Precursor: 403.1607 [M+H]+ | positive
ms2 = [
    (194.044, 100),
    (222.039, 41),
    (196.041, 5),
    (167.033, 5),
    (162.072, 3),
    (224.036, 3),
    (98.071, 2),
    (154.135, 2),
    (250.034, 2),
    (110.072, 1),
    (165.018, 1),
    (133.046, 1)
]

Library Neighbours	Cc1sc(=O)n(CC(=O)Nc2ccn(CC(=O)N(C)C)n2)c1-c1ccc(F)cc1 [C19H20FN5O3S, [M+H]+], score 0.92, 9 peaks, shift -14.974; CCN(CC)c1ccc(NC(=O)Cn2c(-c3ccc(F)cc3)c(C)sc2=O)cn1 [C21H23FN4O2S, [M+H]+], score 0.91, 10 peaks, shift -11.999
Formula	C20H23FN4O2S
Fragments	222.039 C11H9FNOS+; 194.044 C10H9FNS+
Smiles	n1(CC(=O)Nc2cc(C)n(C(C)CC)n2)c(-c2ccc(F)cc2)c(C)sc1=O
Instrument	Bruker timsTOF Pro 2
Collision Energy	40 eV
Ccs	199.7
